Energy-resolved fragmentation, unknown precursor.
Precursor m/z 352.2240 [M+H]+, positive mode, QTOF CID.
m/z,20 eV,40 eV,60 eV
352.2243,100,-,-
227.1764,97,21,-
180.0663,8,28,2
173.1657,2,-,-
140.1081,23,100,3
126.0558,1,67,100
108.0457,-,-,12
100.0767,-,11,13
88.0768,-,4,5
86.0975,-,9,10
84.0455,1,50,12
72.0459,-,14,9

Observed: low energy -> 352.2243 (C18H30N3O4+) base peak; high energy -> 126.0558 (C6H8NO2+) base peak.
Fragments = 227.1764 C12H23N2O2+, 180.0663 C9H10NO3+, 140.1081 C8H14NO+, 126.0558 C6H8NO2+, 108.0457 C6H6NO+, 100.0767 C5H10NO+, 84.0455 C4H6NO+, 72.0459 C3H6NO+
Formula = C18H29N3O4
Smiles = Cc1cc(O)cc(=O)n1CCC(=O)NCC(C(C)C)N1CCOCC1
